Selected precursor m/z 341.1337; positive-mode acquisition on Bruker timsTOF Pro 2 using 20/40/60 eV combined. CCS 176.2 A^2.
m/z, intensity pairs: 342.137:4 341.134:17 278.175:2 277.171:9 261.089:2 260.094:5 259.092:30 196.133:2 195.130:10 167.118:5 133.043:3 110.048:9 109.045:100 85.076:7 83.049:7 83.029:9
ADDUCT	[M+H]+
FORMULA	C16H21FN2O3S
FRAGMENTS	259.092 C11H16FN2O2S+, 167.118 C9H15N2O+, 109.045 C7H6F+, 85.076 C4H9N2+, 83.049 C5H7O+
SMILES	O=C(C1CCC1)N1CCN(S(=O)(=O)Cc2cccc(F)c2)CC1
